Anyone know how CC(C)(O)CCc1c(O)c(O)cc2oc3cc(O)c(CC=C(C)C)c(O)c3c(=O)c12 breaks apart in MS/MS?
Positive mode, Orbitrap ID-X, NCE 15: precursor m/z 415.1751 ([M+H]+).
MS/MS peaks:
- Big peaks, >30%: 341.102 [C19H17O6+] 397.164 [C23H25O6+]
- Small peaks, <5%: 359.112 [C19H19O7+]
